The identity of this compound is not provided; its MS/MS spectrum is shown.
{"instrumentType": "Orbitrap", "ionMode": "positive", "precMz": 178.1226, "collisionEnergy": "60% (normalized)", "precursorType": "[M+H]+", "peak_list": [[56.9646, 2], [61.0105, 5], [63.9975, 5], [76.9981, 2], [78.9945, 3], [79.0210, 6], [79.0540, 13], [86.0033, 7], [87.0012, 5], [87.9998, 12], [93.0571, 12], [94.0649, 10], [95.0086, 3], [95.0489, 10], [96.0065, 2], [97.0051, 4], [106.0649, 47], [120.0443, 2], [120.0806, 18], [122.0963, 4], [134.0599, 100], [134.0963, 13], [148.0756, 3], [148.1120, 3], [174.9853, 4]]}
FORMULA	C11H15NO
SMILES	c1cc(C=O)ccc1N(CC)CC
NAME	4-(Diethylamino)benzaldehyde
